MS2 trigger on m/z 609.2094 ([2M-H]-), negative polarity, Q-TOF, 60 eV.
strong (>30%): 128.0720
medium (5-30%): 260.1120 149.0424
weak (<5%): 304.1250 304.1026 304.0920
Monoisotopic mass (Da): 305.1086. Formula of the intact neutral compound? C16H19NO3S. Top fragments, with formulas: 260.1120 C15H18NOS-, 149.0424 C9H9S-, 128.0720 C6H10NO2-. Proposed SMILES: O=C(O)C1CCCN(C(=O)C2SCCc3ccccc32)C1.
